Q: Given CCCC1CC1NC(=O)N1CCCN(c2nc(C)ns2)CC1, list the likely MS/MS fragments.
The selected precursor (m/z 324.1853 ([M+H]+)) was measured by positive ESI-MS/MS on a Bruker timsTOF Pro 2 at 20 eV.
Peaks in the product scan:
```text
156.0599, 0.021 "C6H10N3S+"
184.0542, 0.027
197.0499, 0.158 "C7H9N4OS+"
199.1020, 0.273 "C8H15N4S+"
225.0813, 1.000 "C9H13N4OS+"
227.0783, 0.059
242.1070, 0.029 "C9H16N5OS+"
254.1076, 0.023 "C10H16N5OS+"
324.1860, 0.498 "C15H26N5OS+"
```
Ion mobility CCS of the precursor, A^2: 173.7
